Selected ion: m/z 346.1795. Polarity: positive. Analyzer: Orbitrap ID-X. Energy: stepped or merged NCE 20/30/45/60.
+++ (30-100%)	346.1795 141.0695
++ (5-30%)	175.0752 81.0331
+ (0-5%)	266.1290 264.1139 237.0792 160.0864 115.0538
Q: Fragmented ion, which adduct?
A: [M+H]+
Q: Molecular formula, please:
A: C23H23NO2
Q: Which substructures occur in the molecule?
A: amide, benzene ring
Q: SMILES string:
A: O1c2ccc(C(=O)N(C)Cc3cccc4ccccc34)cc2CC1(C)C
